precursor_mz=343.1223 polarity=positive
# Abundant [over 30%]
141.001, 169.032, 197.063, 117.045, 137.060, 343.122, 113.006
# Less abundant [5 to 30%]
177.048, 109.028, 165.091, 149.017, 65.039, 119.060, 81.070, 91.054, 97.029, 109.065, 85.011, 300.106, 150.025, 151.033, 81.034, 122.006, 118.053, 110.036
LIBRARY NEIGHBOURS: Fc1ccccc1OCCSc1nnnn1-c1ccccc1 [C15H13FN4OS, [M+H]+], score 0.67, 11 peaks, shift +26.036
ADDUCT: [M+H]+
CANDIDATE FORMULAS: C17H18N4O2S (-0.1 ppm), C15H20FN2O4P (+1.6 ppm), C14H19FN4O3S (-3.4 ppm); 38 CHNOPSFCl formulas within 5 ppm
FORMULA: C17H18N4O2S
FRAGMENTS: 197.063 C10H13O2S+, 169.032 C8H9O2S+, 137.060 C8H9O2+
SMILES: CCOc1ccc(OCCSc2nnnn2-c2ccccc2)cc1
INSTRUMENT: Orbitrap ID-X
COLLISION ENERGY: NCE 20/30/60 merged
